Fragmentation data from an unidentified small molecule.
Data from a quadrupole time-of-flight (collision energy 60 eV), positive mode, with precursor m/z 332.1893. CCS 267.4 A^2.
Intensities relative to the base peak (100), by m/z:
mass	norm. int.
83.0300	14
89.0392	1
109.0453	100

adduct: [M+H]+
formula: C17H22FN5O
smiles: Cc1nnnn1CC(=O)N(Cc1ccc(F)cc1)C1CCCCC1
